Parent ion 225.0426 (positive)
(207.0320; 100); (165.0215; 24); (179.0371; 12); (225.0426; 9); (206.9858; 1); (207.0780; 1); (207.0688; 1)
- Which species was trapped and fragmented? [M+H]+
- Formulas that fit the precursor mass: C10H9ClN2O2 (+0.3 ppm), C8H5FN4O3 (+3.4 ppm), C6H10FN2O4P (-4.0 ppm), C6H7F3N4S (+4.3 ppm); 9 CHNOPSFCl formulas within 5 ppm
- Elemental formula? C10H9ClN2O2
- Neutral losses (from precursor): H2O (water) to 207.0320; CH2O2 (formic acid (or H2O + CO)) to 179.0371; C2H4O2 (acetic acid) to 165.0215
- Which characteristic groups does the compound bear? carboxylic acid; benzene ring; imidazole; aryl chloride
- Proposed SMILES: O=C(O)CCc1nc2c(Cl)cccc2[nH]1
- Which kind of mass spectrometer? Orbitrap ID-X
- CE: 30% (normalized)
